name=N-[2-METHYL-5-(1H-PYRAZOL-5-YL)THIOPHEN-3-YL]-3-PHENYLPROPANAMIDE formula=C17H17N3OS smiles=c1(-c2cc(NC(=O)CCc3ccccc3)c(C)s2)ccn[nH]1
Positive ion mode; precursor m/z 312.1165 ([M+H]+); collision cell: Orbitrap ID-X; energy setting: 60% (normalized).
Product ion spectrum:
# DOMINANT
105.069 [C8H9+], 147.079, 180.059 [C8H10N3S+]
# INTERMEDIATE
91.054 [C7H7+], 146.071, 163.032 [C8H7N2S+], 203.051 [C10H9N3S+]
# MINOR
79.054 [C6H7+], 165.035 [C7H7N3S+]
